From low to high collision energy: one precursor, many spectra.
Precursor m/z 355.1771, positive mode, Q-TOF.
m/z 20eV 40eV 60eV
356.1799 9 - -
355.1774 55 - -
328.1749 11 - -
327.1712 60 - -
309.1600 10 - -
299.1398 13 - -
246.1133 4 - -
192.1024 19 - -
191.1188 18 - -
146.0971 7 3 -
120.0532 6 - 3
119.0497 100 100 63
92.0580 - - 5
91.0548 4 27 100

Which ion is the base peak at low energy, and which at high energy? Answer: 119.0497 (C8H7O+) and 91.0548 (C7H7+), respectively.
Ionization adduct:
[M+H]+
Fragment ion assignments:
192.1024 C11H14NO2+; 119.0497 C8H7O+; 91.0548 C7H7+
Molecular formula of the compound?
C19H22N4O3
Give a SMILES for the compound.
Cc1ccc(C(=O)NC2CC(C(=O)O)CC2n2cc(C3CC3)nn2)cc1
